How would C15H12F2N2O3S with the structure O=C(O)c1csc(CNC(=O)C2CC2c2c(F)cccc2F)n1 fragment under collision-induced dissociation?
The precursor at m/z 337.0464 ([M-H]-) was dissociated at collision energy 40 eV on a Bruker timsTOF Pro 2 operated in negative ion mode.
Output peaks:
- >30%: 113.017
- 5-30%: 112.010 [C4H4N2S-],125.017,133.047,184.022,232.024
- <5%: 184.018,196.060,221.076,229.023
